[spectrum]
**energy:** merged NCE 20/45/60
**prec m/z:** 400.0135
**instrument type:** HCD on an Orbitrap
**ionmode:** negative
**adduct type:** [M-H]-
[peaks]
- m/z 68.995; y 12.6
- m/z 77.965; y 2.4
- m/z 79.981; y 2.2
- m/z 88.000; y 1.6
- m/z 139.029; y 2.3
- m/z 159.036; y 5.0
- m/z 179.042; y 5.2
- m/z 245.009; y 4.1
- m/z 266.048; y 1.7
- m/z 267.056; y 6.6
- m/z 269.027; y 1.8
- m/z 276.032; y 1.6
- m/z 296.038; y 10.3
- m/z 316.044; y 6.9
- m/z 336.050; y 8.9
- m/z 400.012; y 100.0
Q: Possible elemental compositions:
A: C14H7F4N5O3S (+0.5 ppm), C16H11ClF3N3O2S (-1.2 ppm), C18H10F2N3O2PS (+2.1 ppm), C17H6F3N5O2S (+3.4 ppm), C10H15F4NO7S2 (-4.6 ppm); 108 CHNOPSFCl formulas within 5 ppm
Q: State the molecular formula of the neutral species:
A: C16H11ClF3N3O2S
Q: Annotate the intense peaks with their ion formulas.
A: 68.995 CF3-
Q: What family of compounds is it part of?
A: Pyrazoles
Q: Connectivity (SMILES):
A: NS(=O)(=O)c1ccc(-n2nc(C(F)(F)F)cc2-c2ccc(Cl)cc2)cc1
